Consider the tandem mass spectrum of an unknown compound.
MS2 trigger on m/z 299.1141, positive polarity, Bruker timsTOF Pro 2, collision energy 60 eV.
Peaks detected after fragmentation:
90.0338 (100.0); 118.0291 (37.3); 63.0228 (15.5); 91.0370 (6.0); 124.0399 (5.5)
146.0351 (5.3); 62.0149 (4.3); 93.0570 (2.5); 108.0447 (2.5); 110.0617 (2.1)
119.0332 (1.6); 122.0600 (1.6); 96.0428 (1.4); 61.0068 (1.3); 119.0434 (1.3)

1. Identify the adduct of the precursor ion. [M+H]+
2. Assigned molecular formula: C15H14N4O3
3. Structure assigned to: N-(2,4-dimethoxyphenyl)-1H-1,2,3-benzotriazole-5-carboxamide
4. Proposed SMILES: c1(OC)ccc(NC(=O)c2ccc3[nH]nnc3c2)c(OC)c1
